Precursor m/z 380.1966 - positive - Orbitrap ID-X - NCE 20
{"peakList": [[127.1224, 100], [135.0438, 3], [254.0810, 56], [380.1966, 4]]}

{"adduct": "[M+H]+", "neutral_mass": "379.1896", "candidate_formulas": "C12H23F2N9O3 (+0.3 ppm), C22H25N3O3 (-0.7 ppm), C19H29ClF3NO (+0.9 ppm), C15H25N9OS (-2.5 ppm); 29 CHNOPSFCl formulas within 5 ppm", "formula": "C22H25N3O3", "smiles": "COc1ccc(C(=O)Nc2ccccc2C(=O)N2CCN3CCCC3C2)cc1"}
